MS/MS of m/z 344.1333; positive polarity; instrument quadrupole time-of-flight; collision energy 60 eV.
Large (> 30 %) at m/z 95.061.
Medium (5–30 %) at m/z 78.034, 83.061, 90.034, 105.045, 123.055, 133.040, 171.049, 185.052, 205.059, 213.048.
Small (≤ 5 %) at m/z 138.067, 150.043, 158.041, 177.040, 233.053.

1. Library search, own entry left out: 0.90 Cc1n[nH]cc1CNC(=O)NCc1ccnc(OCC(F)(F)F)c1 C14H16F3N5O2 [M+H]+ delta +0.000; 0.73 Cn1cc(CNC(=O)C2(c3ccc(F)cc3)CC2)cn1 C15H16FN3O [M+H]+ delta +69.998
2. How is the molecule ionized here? [M+H]+
3. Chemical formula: C14H16F3N5O2
4. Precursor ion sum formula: C14H17F3N5O2+
5. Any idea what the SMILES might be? c1(CNC(=O)NCc2ccnc(OCC(F)(F)F)c2)cnn(C)c1
